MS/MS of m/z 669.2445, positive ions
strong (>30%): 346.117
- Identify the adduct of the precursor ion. [2M+Na]+
- Suggest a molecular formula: C18H17N3O3
- Main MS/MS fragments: 346.117 C18H17N3NaO3+
- Instrument: Bruker timsTOF Pro 2
- CE: 20/40/60 eV combined
- CCS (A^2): 240.5
